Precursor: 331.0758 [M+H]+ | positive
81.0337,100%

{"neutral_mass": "330.0674", "formula": "C16H14N2O4S", "fragments": "81.0337 C5H5O+", "groups": "ester; methoxy; thioether; benzene ring; furan; pyrimidine", "smiles": "n1(Cc2ccco2)c(SC)nc2cc(C(=O)OC)ccc2c1=O", "name": "methyl 3-[(furan-2-yl)methyl]-2-(methylsulfanyl)-4-oxo-3,4-dihydroquinazoline-7-carboxylate", "instrument": "Bruker timsTOF Pro 2", "collision_energy": "60 eV", "ccs": "175.4"}
